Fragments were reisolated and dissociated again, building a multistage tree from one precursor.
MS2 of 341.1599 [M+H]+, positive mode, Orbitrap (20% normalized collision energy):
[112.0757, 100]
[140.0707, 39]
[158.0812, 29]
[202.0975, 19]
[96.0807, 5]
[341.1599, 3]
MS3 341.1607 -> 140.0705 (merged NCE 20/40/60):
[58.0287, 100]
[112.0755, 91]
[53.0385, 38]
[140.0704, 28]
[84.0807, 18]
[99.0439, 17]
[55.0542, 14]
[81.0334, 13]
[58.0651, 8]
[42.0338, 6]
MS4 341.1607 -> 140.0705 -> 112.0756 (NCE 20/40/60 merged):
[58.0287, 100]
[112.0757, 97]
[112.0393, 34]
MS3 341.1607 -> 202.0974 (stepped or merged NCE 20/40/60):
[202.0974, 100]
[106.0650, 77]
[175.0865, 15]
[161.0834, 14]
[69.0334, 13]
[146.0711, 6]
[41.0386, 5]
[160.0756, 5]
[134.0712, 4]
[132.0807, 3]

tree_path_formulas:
C18H21N4O3+ -(C7H9NO2)-> C11H12N3O+
formula: C18H20N4O3
smiles: CNC(=O)C1(c2nc(-c3ccc(N4CCCC4=O)cc3)no2)CCC1
